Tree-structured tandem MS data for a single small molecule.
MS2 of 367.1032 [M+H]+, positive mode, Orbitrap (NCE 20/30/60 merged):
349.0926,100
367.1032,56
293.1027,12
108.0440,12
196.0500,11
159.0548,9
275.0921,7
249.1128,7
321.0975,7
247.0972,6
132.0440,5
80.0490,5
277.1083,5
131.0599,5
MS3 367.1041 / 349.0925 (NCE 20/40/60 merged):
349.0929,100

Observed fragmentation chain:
C18H15N4O5+, minus H2O gives C18H13N4O4+
Question: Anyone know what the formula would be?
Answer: C18H14N4O5
Question: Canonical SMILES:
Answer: c1c(Nc2ccnc(Nc3ccc(C(=O)O)cc3)n2)ccc(O)c1C(=O)O
Question: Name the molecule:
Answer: 5-))2-(4-Carboxyanilino)pyrimidin-4-yl(amino(-2-hydroxybenzoic acid
